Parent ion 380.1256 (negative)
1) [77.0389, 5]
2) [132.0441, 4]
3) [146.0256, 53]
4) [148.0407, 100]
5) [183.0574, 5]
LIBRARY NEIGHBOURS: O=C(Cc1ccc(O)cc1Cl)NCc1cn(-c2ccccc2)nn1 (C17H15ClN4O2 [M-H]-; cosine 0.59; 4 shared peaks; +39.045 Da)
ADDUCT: [M-H]-
NEUTRAL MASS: 381.1325
FORMULA: C20H19N3O5
FRAGMENTS: 183.0574 C11H7N2O-, 148.0407 C8H6NO2-, 146.0256 C8H4NO2-, 132.0441 C8H6NO-, 77.0389 C6H5-
RDBE: 13
SMILES: COc1ccc(C)cc1NC(=O)CNC(=O)CN1C(=O)c2ccccc2C1=O
INSTRUMENT: Bruker timsTOF Pro 2
COLLISION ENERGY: 60 eV
CCS: 200.7
